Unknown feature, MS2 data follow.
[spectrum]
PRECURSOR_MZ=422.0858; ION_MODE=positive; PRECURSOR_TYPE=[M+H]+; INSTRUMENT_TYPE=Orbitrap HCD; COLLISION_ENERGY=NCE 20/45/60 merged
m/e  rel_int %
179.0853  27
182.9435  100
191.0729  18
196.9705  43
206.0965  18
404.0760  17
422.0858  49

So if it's [M+H]+, the molecule itself is 422.0858 - 1.0073 = 421.0785 Da.
The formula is C22H20BrN3O (-1.1 ppm, RDBE 14).
Taking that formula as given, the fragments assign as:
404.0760 C22H19BrN3+, loss of water (H2O)
206.0965 C15H12N+, loss of C7H9BrN2O
196.9705 C7H6BrN2+, loss of C15H15NO
191.0729 C14H9N+, loss of C8H12BrN2O
182.9435 C7H4BrO+, loss of C15H17N3
179.0853 C14H11+, loss of C8H10BrN3O
Name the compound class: Dihydroisoquinolines
Identified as CC1(C)Cc2c(ccc3ccccc23)C(NNC(=O)c2ccc(Br)cc2)=N1 (molecular formula C22H20BrN3O).
